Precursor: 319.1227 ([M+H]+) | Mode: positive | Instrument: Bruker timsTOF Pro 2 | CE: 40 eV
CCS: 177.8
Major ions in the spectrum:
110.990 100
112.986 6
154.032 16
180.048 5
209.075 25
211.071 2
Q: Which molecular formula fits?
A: C15H18N4O2S
Q: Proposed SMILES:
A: O=C(c1ccsc1)N1CCN(Cc2nnc(C3CC3)o2)CC1
